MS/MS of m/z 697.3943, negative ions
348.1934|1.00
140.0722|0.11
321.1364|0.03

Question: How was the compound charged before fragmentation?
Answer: [2M-H]-
Question: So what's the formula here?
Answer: C18H27N3O4
Question: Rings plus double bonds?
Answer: 7
Question: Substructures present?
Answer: carboxylic acid, amide, urea, piperidine, pyrrolidine
Question: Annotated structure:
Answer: O=C(O)C1CC2CCC1N2C(=O)C1CCN(C(=O)N2CCCC2)CC1
Question: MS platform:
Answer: Bruker timsTOF Pro 2
Question: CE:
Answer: 40 eV
Question: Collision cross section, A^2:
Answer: 257.0
